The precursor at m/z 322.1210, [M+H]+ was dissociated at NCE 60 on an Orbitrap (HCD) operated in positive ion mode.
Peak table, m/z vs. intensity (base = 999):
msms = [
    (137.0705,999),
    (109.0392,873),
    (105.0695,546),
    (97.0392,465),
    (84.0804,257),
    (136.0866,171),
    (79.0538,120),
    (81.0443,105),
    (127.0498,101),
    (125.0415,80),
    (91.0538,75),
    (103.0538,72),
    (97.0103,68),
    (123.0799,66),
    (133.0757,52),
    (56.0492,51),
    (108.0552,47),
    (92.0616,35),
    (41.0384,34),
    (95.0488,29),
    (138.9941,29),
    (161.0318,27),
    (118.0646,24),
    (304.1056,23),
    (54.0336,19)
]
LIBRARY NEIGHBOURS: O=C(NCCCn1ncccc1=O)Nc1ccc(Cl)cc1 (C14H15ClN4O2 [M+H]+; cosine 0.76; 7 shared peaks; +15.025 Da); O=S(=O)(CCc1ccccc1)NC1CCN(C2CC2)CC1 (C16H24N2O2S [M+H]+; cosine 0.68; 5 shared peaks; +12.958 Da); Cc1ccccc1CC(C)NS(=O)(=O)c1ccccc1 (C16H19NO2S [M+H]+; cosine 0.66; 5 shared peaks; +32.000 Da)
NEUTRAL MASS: 321.1147
FORMULA: C15H19N3O3S
PRECURSOR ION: C15H20N3O3S+
FRAGMENTS: 137.0705 C7H9N2O+, 136.0866 C7H10N3+, 109.0392 C5H5N2O+, 105.0695 C8H9+, 97.0392 C4H5N2O+
SMILES: Cc1ccc(S(=O)(=O)NCCCn2ncccc2=O)c(C)c1
